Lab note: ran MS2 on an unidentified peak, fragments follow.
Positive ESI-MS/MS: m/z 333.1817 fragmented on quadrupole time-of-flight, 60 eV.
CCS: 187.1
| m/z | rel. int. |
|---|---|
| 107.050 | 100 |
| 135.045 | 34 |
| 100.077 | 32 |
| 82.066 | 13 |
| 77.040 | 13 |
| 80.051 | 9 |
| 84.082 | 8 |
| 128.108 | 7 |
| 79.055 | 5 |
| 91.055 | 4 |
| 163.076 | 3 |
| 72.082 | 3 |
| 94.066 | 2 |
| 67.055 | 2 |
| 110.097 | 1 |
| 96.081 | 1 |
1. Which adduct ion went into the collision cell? [M+H]+
2. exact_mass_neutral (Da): 332.1736
3. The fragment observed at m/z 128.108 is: C7H14NO+
4. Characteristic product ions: 100.077 = methylene-morpholinium; 91.055 = benzyl/tropylium; 77.040 = phenyl
5. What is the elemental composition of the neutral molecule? C18H24N2O4
6. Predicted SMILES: CCOC(=O)c1ccc(CNC(=O)N2CCOC3(CCC3)C2)cc1
